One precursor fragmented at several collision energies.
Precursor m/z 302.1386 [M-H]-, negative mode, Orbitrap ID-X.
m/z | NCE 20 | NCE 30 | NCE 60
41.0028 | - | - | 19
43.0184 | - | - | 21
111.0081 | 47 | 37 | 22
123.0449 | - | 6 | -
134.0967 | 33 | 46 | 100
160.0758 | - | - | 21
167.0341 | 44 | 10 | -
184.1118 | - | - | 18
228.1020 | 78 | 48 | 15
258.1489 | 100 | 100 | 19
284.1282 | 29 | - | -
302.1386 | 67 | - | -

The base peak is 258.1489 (C16H20NO2-) when the collision energy is low and 134.0967 (C9H12N-) when it is high.
Product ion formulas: 284.1282 C17H18NO3-, 258.1489 C16H20NO2-, 228.1020 C14H14NO2-, 184.1118 C13H14N-, 167.0341 C8H7O4-, 160.0758 C10H10NO-, 134.0967 C9H12N-, 111.0081 C5H3O3-
Suggest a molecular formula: C17H21NO4
Structure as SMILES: CCc1cccc(C)c1NC(=O)C1C2CCC(O2)C1C(=O)O
